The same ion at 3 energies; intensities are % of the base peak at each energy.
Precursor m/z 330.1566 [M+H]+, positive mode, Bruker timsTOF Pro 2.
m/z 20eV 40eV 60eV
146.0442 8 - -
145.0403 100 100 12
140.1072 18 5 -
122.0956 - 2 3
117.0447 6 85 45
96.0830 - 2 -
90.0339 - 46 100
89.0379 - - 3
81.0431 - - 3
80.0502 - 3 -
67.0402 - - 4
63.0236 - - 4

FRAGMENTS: 140.1072 C8H14NO+, 90.0339 C6H4N+
FORMULA: C16H19N5O3
SMILES: O=C(O)CCC1CCCCN1C(=O)c1cccc(-n2cnnn2)c1
